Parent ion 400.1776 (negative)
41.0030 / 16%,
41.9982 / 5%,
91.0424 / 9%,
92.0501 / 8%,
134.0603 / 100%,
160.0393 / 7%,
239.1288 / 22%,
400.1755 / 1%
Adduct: [M-H]-
Candidate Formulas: C23H23N5O2 (-0.7 ppm), C10H25ClF5N9 (+1.8 ppm), C17H28ClF4N3O (-2.1 ppm), C17H29Cl2N7 (-3.2 ppm); 41 CHNOPSFCl formulas within 5 ppm
Formula: C23H23N5O2
Fragments: 92.0501 C6H6N-, 91.0424 C6H5N-, 41.9982 CNO-, 41.0030 C2HO-
Rdbe: 15
Smiles: O=C(C)c1cccc(NC(=O)Nc2cccc(-c3ccc(N4CCCC4)nn3)c2)c1
Name: 3-(3-ACETYLPHENYL)-1-{3-[6-(PYRROLIDIN-1-YL)PYRIDAZIN-3-YL]PHENYL}UREA
Instrument: Orbitrap ID-X, MSn scans merged into one pseudo-MS2
Collision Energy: stepped or merged NCE 15/20/40/60
